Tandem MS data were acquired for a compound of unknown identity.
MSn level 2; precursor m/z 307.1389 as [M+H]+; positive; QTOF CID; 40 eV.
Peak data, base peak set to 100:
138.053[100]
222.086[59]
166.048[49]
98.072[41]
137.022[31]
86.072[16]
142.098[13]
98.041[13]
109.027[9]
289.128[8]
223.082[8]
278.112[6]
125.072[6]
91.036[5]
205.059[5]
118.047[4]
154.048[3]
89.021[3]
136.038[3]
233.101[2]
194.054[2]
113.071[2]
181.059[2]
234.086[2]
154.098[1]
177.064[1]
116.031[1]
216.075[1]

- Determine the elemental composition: C12H17F3N4O2
- Substructure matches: amide; secondary amine; pyrrolidine; trifluoromethyl
- Proposed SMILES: CCc1nc(CCNC(=O)C2CNCC2C(F)(F)F)no1
